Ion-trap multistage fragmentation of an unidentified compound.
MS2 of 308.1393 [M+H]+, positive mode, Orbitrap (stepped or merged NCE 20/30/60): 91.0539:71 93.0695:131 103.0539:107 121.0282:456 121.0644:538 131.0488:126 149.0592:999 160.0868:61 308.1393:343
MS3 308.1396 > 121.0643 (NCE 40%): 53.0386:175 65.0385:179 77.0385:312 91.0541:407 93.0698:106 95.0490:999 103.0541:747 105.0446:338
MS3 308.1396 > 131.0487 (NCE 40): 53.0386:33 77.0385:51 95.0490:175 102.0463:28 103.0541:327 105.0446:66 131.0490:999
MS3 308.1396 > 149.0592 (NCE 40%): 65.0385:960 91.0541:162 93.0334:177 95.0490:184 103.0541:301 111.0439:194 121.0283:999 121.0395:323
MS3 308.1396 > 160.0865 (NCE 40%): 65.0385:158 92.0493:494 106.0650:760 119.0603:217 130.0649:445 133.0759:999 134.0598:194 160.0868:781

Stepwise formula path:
C18H18N3O2+ -(C10H9N3O)-> C8H9O+
C18H18N3O2+ -(C9H11N3O)-> C9H7O+
C18H18N3O2+ -(C9H9N3)-> C9H9O2+
C18H18N3O2+ -(C9H8O2)-> C9H10N3+
Q: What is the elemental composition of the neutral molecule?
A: C18H17N3O2
Q: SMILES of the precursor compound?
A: CCOc1ccccc1C(=O)Nc1ccc(-c2ccn[nH]2)cc1
